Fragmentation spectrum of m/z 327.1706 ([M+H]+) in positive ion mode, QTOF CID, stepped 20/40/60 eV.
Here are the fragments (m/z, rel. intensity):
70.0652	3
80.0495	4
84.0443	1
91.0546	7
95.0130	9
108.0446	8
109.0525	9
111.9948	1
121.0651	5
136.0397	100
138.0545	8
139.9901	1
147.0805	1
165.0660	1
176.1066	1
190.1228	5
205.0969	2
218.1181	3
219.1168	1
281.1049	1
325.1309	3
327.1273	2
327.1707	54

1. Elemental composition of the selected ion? C19H23N2O3+
2. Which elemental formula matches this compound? C19H22N2O3
3. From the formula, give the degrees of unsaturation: 10
4. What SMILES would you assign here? COc1ccccc1CC1CCCN1C(=O)c1ccc(=O)n(C)c1
